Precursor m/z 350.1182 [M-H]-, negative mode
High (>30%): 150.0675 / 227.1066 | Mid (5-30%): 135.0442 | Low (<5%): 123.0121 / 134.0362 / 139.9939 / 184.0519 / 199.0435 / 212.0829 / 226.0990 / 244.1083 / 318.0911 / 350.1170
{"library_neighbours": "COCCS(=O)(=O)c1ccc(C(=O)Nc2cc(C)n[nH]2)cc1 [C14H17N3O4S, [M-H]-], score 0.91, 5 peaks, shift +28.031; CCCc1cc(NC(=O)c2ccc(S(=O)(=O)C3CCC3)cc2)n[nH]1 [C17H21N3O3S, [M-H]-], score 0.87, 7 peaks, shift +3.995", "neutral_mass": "351.1253", "formula": "C16H21N3O4S", "name": "4-(2-methoxyethanesulfonyl)-N-[3-(propan-2-yl)-1H-pyrazol-5-yl]benzamide", "smiles": "COCCS(=O)(=O)c1ccc(C(=O)Nc2cc(C(C)C)n[nH]2)cc1", "instrument": "Bruker timsTOF Pro 2", "collision_energy": "40 eV", "ccs": "192.0"}
